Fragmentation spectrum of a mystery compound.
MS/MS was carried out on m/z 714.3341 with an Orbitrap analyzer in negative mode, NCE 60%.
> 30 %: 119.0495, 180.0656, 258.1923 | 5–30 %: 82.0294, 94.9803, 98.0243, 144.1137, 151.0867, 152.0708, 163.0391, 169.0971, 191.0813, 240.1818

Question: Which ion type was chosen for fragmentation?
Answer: [M+Cl]-
Question: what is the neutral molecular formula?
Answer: C30H49N9O9
Question: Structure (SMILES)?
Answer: C(=O)(O)C(Cc1ccc(O)cc1)NC(=O)C(NC(=O)C(CC(=O)O)NC(=O)C(CCCCN)NC(=O)C(N)CCCN=C(N)N)C(C)C
Question: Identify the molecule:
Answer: Thymopentin
